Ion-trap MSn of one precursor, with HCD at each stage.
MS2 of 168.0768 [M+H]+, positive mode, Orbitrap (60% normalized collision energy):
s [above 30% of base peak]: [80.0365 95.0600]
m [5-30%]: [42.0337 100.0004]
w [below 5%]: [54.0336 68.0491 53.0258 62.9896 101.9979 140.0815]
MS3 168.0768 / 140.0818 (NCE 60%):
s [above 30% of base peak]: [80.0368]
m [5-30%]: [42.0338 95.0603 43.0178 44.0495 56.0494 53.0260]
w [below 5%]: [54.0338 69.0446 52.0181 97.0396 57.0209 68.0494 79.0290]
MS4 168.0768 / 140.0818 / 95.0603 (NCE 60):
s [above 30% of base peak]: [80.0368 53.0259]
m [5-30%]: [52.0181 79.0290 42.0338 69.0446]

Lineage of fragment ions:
C7H10N3O2+, minus CO gives C6H10N3O+, minus CH3NO gives C5H7N2+
Question: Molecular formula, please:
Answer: C7H9N3O2
Question: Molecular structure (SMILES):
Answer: CN(C)c1cnc(C(=O)O)cn1
